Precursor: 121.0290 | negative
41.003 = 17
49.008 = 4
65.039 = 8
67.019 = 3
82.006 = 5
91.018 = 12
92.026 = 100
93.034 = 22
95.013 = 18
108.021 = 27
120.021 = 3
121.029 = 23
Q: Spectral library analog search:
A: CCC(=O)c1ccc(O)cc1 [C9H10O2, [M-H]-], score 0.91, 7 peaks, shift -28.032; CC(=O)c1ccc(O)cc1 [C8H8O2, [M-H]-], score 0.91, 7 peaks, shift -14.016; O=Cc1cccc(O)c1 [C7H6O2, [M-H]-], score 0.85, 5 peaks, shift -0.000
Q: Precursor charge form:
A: [M-H]-
Q: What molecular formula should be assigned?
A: C7H6O2
Q: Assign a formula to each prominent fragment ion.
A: 93.034 C6H5O-, 92.026 C6H4O-, 91.018 C6H3O-, 65.039 C5H5-
Q: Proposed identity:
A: 4-hydroxybenzaldehyde
Q: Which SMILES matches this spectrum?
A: O=Cc1ccc(O)cc1
Q: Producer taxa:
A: Gastrodia elata, Vanilla planifolia, among others
Q: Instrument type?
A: Orbitrap ID-X
Q: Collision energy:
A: NCE 60
